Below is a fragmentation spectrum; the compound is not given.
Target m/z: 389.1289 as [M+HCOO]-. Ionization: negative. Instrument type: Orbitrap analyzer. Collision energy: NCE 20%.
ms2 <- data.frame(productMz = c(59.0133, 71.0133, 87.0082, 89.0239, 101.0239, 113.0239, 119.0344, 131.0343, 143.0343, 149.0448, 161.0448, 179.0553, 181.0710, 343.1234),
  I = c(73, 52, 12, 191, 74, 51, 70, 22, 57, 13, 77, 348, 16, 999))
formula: C12H24O11
smiles: OCC(O)C(O)C(OC1OC(CO)C(O)C(O)C1O)C(O)CO
